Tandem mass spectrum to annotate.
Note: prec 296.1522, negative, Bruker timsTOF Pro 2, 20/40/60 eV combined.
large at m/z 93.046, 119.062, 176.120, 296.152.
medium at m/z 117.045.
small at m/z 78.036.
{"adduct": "[M-H]-", "formula": "C16H19N5O", "smiles": "O=C(Nc1ccncc1)N1CCC(Nc2cccnc2)CC1", "name": "4-[(pyridin-3-yl)amino]-N-(pyridin-4-yl)piperidine-1-carboxamide"}
